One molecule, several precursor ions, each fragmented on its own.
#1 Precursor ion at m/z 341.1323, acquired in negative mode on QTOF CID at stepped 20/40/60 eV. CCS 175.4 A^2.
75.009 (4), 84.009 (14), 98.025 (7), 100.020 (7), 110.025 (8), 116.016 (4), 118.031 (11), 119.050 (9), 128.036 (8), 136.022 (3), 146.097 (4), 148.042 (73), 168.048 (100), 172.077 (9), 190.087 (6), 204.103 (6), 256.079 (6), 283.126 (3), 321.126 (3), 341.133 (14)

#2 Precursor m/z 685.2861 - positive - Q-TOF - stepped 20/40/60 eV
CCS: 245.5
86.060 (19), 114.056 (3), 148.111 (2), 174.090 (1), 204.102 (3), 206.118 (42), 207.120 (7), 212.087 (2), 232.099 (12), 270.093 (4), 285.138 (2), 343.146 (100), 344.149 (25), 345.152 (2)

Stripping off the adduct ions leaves 342.1396 from 341.1323 as [M-H]-; 342.1394 from 685.2861 as [2M+H]+.
What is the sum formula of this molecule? C16H20F2N2O4
Interpreted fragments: from the [2M+H]+ precursor, 343.146 C16H21F2N2O4+; 232.099 C10H15FNO4+; 204.102 C12H14NO2+; 114.056 C5H8NO2+; 86.060 C4H8NO+
Output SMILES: CCN1C(=O)COC(C(=O)NCC(F)(F)CO)C1c1ccccc1
